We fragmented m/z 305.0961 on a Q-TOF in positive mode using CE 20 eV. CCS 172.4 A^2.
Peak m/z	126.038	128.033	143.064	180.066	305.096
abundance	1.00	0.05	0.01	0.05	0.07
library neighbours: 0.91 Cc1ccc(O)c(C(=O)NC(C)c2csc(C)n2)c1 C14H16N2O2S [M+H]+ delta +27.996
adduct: [M+H]+
formula: C15H16N2O3S
fragments: 180.066 C9H10NO3+, 126.038 C6H8NS+
smiles: CC(C)(NC(=O)Cc1ccc(C(=O)O)cc1)c1nccs1
name: 4-({[2-(1,3-thiazol-2-yl)propan-2-yl]carbamoyl}methyl)benzoic acid
